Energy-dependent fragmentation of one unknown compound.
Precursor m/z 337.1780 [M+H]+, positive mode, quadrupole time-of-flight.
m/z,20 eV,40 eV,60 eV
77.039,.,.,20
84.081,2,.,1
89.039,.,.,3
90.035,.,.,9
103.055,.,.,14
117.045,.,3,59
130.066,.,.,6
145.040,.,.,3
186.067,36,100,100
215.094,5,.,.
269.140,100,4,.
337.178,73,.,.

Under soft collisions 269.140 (C15H17N4O+) leads; under hard collisions 186.067 (C10H8N3O+) leads.
1. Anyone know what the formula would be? C18H20N6O
2. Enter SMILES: c1ccccc1-n1nc(C)c(C(=O)N2CCCC(n3cccn3)C2)n1
3. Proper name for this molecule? 1-(5-methyl-2-phenyl-2H-1,2,3-triazole-4-carbonyl)-3-(1H-pyrazol-1-yl)piperidine
